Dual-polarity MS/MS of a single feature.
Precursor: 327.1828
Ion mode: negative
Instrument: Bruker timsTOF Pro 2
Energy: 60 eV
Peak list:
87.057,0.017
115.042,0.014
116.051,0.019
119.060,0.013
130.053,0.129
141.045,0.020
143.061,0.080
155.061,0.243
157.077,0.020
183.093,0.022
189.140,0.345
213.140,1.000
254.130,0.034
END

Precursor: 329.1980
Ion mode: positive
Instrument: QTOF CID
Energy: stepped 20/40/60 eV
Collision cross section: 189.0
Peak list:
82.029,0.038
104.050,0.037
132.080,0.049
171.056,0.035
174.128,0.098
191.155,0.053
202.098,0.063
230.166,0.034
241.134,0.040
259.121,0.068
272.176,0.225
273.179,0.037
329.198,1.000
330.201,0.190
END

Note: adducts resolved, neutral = 328.1901 from 327.1828 as [M-H]-; 328.1907 from 329.1980 as [M+H]+.
What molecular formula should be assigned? C18H24N4O2. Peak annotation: from the [M+H]+ precursor, 259.121 C13H15N4O2+; 202.098 C11H12N3O+; 191.155 C12H19N2+; 174.128 C12H16N+; 132.080 C9H10N+. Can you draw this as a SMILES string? CC1CCN(c2cccc(Nc3cc(=O)n(C)c(=O)n3C)c2)CC1. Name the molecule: 1,3-dimethyl-6-{[3-(4-methylpiperidin-1-yl)phenyl]amino}-1,2,3,4-tetrahydropyrimidine-2,4-dione.
